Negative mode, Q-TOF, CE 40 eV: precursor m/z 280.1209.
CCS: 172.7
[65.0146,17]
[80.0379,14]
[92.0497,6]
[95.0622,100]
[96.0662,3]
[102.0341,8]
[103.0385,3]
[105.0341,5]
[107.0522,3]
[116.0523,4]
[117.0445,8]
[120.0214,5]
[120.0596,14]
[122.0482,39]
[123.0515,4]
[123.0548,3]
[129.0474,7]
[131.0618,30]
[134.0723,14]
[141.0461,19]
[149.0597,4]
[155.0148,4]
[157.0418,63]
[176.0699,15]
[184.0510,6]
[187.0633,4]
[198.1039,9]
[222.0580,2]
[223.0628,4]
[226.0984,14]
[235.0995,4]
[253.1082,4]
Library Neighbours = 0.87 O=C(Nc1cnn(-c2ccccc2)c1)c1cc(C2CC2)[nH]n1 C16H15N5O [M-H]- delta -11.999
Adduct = [M-H]-
Formula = C15H15N5O
Groups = amide; benzene ring; pyrazole
Smiles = CCc1cc(C(=O)Nc2cnn(-c3ccccc3)c2)[nH]n1
